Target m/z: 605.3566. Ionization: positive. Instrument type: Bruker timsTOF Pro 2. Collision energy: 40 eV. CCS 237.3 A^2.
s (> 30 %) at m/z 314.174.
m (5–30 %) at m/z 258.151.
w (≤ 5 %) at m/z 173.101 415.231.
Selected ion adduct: [2M+Na]+. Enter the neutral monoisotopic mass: 291.1834. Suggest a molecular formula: C17H25NO3. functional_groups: amide, methoxy, furan. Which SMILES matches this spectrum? COC1CCC(C)(CNC(=O)c2occ3c2CCC3)CC1.
